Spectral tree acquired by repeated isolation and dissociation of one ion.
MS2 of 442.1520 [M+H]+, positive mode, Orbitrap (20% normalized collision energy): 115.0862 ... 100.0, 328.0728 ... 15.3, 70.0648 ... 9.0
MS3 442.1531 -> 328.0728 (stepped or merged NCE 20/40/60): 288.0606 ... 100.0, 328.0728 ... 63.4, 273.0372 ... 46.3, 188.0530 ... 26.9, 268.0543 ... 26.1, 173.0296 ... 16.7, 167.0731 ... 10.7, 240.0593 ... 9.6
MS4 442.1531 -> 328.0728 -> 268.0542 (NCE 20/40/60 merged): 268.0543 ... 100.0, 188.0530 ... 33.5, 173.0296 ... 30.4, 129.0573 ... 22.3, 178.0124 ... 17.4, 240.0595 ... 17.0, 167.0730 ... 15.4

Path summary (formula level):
C19H23F3N5O2S+ -(C5H10N2O)-> C14H13F3N3OS+ -(F3H3)-> C14H10N3OS+
Formula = C19H22F3N5O2S
Name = alpelisib
Smiles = Cc1nc(NC(=O)N2CCCC2C(N)=O)sc1-c1ccnc(C(C)(C)C(F)(F)F)c1
